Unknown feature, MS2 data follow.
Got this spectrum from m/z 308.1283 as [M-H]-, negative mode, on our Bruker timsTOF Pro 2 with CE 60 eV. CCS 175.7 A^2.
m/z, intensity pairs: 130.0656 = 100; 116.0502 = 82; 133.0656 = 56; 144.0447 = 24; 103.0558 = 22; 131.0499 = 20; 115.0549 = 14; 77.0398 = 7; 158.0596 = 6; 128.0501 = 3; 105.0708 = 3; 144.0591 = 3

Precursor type [M-H]-; M(neutral) = 308.1283 + 1.0073 = 309.1356 Da.
Elemental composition C19H19NO3 (-3.0 ppm, RDBE 11), picked from 32 formulas within 10 ppm.
Annotated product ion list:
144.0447 C9H6NO-, loss of C10H12O2
133.0656 C9H9O-, loss of C10H9NO2
130.0656 C9H8N-, loss of C10H10O3
116.0502 C8H6N-, loss of C11H12O3
103.0558 C8H7-, loss of C11H11NO3
Bond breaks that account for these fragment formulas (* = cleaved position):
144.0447 *C(=O)N1Cc2ccccc2C1*
130.0656 *N1Cc2ccccc2C1C
116.0502 *C1c2ccccc2CN1*
Spectrum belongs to 4-{3-[(1S)-1-methyl-2,3-dihydro-1H-isoindol-2-yl]-3-oxopropyl}benzoic acid (C19H19NO3); structure given as CC1c2ccccc2CN1C(=O)CCc1ccc(C(=O)O)cc1.
